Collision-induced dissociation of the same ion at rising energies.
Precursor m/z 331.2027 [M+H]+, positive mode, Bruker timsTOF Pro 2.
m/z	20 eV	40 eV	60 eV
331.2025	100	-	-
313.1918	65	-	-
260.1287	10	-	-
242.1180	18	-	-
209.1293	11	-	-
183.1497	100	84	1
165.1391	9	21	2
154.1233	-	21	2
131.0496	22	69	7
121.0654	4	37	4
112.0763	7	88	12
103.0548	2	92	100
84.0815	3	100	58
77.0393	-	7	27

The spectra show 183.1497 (C10H19N2O+) as the strongest signal at low energy, with 103.0548 (C8H7+) taking its place at high energy.
{"formula": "C19H26N2O3", "name": "N-(cyclopropylmethyl)-1-(3-hydroxy-2-phenylpropanoyl)piperidine-3-carboxamide", "smiles": "O=C(NCC1CC1)C1CCCN(C(=O)C(CO)c2ccccc2)C1"}
